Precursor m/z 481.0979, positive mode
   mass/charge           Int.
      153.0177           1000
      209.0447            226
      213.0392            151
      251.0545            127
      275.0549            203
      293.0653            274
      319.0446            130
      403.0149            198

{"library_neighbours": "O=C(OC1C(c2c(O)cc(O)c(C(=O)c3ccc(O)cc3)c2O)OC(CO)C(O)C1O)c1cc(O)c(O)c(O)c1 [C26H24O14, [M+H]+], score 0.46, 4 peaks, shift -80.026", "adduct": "[M+H]+", "formula": "C21H20O13", "fragments": "319.0446 C15H11O8+; 293.0653 C14H13O7+; 275.0549 C14H11O6+; 251.0545 C12H11O6+; 213.0392 C9H9O6+; 209.0447 C10H9O5+; 153.0177 C7H5O4+", "np_class": "Shikimates and Phenylpropanoids / Coumarins", "groups": "ester, lactone, phenol, alcohol, methoxy, benzene ring", "smiles": "Oc1cc(C(=O)OCC2OC3c4c(cc(O)c(OC)c4O)C(=O)OC3C(O)C2O)cc(O)c1O", "name": "11-o-Galloylbergenin", "reported_from": "Peltophorum africanum, Mallotus japonicus, Lotus japonicus, among others", "instrument": "Orbitrap ID-X", "collision_energy": "NCE 15"}
